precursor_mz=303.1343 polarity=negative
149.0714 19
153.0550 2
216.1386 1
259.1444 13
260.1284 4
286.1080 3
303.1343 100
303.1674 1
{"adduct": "[M-H]-", "formula": "C16H20N2O4", "precursor_ion": "C16H19N2O4-", "neutral_losses": "CHNO (isocyanic acid) to 260.1284; CO2 (carbon dioxide) to 259.1444", "rdbe": "8", "smiles": "O=C(Nc1ccc(CC(N)=O)cc1)C1CCCC(C(=O)O)C1", "instrument": "Orbitrap ID-X", "collision_energy": "20% (normalized)"}
